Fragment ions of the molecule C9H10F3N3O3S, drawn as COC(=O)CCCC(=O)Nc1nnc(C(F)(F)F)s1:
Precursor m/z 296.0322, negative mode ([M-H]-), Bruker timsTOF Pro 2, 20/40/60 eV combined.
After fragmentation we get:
> 93.0466   7%
> 95.0261   5%
> 109.0027   11%
> 112.9686   2%
> 137.0359   23%
> 167.9853   55% (C3HF3N3S-)
> 169.0624   15%
> 220.0165   3%
> 264.0068   48% (C8H5F3N3O2S-)
> 296.0330   100% (C9H9F3N3O3S-)
CCS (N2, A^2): 160.8
